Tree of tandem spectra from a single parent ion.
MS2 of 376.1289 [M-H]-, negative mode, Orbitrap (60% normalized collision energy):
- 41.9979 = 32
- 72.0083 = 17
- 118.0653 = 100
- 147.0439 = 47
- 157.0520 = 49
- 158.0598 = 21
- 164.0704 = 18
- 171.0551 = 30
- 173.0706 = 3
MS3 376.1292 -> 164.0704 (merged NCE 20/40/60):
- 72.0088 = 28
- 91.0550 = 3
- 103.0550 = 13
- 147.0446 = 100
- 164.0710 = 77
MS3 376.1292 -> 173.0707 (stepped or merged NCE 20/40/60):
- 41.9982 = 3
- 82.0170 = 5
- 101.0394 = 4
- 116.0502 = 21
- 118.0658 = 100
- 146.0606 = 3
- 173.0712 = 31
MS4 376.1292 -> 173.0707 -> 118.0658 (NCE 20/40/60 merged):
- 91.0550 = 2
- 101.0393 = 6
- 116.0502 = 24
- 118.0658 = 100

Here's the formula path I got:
C21H18N3O4- -(C12H8N2O2)-> C9H10NO2-
C21H18N3O4- -(C11H9NO3)-> C10H9N2O- -(C2HNO)-> C8H8N-
formula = C21H19N3O4
smiles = O=C(Cn1nc(-c2ccccc2)ccc1=O)NC(Cc1ccccc1)C(=O)O
